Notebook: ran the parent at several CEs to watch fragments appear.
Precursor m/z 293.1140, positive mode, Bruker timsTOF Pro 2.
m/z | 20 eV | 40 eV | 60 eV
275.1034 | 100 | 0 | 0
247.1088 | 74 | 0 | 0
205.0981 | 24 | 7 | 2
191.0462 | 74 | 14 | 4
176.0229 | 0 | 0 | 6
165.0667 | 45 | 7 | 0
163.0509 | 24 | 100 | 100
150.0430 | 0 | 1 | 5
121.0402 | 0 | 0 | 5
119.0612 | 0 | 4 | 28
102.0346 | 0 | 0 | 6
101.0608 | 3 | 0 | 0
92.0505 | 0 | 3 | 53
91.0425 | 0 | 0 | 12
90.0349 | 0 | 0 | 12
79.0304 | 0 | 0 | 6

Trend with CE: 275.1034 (C14H15N2O4+) dominant early, 163.0509 (C8H7N2O2+) dominant late.
- What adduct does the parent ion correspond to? [M+H]+
- Formula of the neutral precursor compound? C14H16N2O5
- What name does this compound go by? 2,2-dimethyl-3-[(3-methyl-2-oxo-2,3-dihydro-1,3-benzoxazol-6-yl)carbamoyl]propanoic acid
- Assigned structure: c1c(NC(=O)CC(C)(C)C(=O)O)ccc2c1oc(=O)n2C
